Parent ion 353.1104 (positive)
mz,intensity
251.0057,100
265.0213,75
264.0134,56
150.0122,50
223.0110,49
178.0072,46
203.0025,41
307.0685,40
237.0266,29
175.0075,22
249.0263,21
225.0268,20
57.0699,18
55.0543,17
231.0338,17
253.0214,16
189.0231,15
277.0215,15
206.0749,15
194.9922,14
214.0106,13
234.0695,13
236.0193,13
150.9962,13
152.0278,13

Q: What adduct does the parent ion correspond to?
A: [M+H]+
Q: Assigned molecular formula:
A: C15H20N4O2S2
Q: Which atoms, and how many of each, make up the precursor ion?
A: C15H21N4O2S2+
Q: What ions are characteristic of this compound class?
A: 57.0699 = butyl cation
Q: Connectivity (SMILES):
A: C(C)OC(=O)c1sc2nc(SC)nc3c2c1NCN3CCCC
Q: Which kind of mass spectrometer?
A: Orbitrap ID-X
Q: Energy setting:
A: NCE 60
